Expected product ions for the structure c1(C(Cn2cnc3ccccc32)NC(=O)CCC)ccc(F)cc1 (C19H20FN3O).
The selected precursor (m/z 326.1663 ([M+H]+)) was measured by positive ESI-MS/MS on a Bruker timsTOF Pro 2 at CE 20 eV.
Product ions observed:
119.061 14 C7H7N2+
138.072 29 C8H9FN+
208.114 100 C12H15FNO+
326.167 16 C19H21FN3O+
CCS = 180.1
